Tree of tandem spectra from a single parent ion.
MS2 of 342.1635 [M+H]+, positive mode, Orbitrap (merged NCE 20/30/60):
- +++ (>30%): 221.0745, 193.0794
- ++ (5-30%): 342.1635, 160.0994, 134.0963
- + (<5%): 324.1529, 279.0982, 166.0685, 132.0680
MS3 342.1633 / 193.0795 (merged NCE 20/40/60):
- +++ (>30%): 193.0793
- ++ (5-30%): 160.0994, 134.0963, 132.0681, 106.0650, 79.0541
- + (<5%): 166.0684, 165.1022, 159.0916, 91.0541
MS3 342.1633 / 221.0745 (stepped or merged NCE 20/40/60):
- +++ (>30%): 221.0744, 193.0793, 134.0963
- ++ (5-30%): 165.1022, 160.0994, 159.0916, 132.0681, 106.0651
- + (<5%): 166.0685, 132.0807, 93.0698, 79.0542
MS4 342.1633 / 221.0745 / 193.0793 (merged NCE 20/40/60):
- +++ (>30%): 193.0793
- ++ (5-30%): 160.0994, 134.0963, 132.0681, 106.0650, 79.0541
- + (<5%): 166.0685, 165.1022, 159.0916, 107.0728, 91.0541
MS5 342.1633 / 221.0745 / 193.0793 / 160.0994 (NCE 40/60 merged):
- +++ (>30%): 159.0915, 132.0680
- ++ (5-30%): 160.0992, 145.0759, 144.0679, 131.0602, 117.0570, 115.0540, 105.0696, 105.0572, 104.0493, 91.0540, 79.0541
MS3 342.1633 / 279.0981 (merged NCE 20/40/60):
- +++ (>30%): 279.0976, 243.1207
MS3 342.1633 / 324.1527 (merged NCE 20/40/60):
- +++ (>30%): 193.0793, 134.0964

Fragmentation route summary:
C19H24N3OS+, minus C9H11NO gives C10H13N2S+
C19H24N3OS+, minus C8H11N gives C11H13N2OS+, minus CO gives C10H13N2S+, minus HS gives C10H12N2+
C19H24N3OS+, minus H2O gives C19H22N3S+
Q: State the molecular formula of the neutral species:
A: C19H23N3OS
Q: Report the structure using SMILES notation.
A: Cc1ccc(C)c(NC(=O)CSc2nc(C)c3c(n2)CCCC3)c1
